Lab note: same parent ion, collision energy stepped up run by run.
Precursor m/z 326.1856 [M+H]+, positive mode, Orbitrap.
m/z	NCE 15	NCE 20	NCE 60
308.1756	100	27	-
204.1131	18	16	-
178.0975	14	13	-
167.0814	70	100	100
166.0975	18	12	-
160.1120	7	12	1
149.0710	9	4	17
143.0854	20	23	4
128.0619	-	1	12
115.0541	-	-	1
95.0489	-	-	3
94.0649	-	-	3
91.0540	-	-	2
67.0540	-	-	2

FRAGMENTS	308.1756 C19H22N3O+, 204.1131 C11H14N3O+, 178.0975 C9H12N3O+, 166.0975 C8H12N3O+, 160.1120 C11H14N+, 149.0710 C8H9N2O+, 143.0854 C11H11+, 128.0619 C10H8+
FORMULA	C19H23N3O2
SMILES	C1CCc2c(C(=O)NCC3(C(O)c4ccccc4)CC3)n[nH]c2C1
